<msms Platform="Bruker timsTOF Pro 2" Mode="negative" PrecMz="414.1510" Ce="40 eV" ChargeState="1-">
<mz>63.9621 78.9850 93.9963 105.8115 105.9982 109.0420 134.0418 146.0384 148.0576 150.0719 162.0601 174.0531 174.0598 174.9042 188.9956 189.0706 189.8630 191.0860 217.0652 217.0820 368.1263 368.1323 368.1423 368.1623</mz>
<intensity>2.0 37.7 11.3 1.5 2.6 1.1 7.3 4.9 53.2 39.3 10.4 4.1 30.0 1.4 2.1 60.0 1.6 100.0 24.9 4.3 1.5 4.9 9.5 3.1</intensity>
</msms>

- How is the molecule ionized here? [M+HCOO]-
- Possible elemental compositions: C17H22ClF2N5 (-1.0 ppm), C17H24FN3O3S (+1.5 ppm), C20H23N3O2S (+4.6 ppm), C13H20FN9OS (+8.8 ppm); 75 CHNOPSFCl formulas within 10 ppm
- Neutral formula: C17H24FN3O3S
- Identify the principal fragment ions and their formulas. 191.0860 C7H15N2O2S-, 189.0706 C7H13N2O2S-, 148.0576 C9H7FN-
- Inferred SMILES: C(=O)(NCC1CCN(S(C)(=O)=O)CC1)N1CCc2cc(F)ccc2C1
- What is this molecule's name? 6-fluoro-N-[(1-methanesulfonylpiperidin-4-yl)methyl]-1,2,3,4-tetrahydroisoquinoline-2-carboxamide
